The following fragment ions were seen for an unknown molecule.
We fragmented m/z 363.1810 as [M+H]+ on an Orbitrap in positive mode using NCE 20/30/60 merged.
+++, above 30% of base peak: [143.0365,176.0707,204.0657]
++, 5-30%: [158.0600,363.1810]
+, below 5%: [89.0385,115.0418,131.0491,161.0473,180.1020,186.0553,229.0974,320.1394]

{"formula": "C21H22N4O2", "smiles": "COc1nc(C(=O)N2CCN(c3cnccc3C)CC2)cc2ccccc12"}
